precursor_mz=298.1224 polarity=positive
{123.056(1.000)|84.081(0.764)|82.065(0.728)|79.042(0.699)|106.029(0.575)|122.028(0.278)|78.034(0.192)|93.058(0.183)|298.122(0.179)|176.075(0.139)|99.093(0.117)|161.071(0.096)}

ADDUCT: [M+H]+
FORMULA: C13H19N3O3S
DIAGNOSTIC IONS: 84.081 = tetrahydropyridinium (piperidine type)
SMILES: C(=O)(NC1CCN(S(=O)(=O)CC)CC1)c1ccncc1
INSTRUMENT: Bruker timsTOF Pro 2
COLLISION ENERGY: 40 eV
CCS: 168.3
